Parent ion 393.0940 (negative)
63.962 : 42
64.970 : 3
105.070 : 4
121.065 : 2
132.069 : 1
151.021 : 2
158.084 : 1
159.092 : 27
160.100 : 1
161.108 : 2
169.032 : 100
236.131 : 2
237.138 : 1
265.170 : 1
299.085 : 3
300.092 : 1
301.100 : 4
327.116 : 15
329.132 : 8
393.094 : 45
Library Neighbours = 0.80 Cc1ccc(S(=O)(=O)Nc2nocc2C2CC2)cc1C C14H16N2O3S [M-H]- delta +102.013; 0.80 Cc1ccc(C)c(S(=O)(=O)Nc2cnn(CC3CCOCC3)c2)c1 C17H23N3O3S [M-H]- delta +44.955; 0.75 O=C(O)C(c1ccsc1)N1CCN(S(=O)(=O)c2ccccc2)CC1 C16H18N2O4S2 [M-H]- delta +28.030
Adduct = [M-H]-
Neutral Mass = 394.1021
Formula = C18H22N2O4S2
Fragments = 169.032 C8H9O2S-; 159.092 C10H11N2-; 63.962 O2S-
Groups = aniline nitrogen; sulfonamide; benzene ring
Smiles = c1(S(=O)(=O)Nc2ccc(N3CCCCS3(=O)=O)cc2)cc(C)ccc1C
Instrument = Orbitrap ID-X
Collision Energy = merged NCE 20/30/60
